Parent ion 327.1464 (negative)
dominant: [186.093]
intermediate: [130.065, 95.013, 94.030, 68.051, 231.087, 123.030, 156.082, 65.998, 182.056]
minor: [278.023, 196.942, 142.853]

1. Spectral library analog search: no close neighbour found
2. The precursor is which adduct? [M-H]-
3. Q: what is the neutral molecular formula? C17H20N4O3
4. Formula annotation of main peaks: 231.087 C11H11N4O2-, 186.093 C12H12NO-, 130.065 C9H8N-, 123.030 C4H3N4O-, 68.051 C4H6N-
5. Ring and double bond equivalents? 10
6. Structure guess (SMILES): CCn1nncc1C(=O)NCC1CCCc2ccc(C(=O)O)cc21
7. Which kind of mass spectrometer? Bruker timsTOF Pro 2
8. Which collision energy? 60 eV
9. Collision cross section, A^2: 177.9
